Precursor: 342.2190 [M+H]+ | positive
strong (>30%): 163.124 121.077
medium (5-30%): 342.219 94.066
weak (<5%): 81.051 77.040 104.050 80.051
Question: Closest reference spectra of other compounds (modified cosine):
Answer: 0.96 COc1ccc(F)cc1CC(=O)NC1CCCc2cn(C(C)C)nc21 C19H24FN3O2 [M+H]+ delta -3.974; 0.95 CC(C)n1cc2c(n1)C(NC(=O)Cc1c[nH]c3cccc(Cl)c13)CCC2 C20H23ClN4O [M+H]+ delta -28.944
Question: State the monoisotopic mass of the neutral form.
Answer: 341.2103
Question: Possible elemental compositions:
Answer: C14H33Cl2N5 (+1.2 ppm), C20H27N3O2 (+4.1 ppm), C17H31ClF3N (+5.9 ppm), C10H31N9S2 (-7.8 ppm), C13H24FN9O (+8.6 ppm); 28 CHNOPSFCl formulas within 10 ppm
Question: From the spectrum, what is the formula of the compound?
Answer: C20H27N3O2
Question: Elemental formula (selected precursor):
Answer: C20H28N3O2+
Question: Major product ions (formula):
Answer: 163.124 C10H15N2+; 121.077 C7H9N2+; 94.066 C6H8N+
Question: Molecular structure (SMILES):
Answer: CCOc1ccc(CC(=O)NC2CCCc3cn(C(C)C)nc32)cc1
Question: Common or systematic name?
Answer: 2-(4-ethoxyphenyl)-N-[2-(propan-2-yl)-4,5,6,7-tetrahydro-2H-indazol-7-yl]acetamide
Question: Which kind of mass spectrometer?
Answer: Bruker timsTOF Pro 2
Question: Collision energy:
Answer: stepped 20/40/60 eV
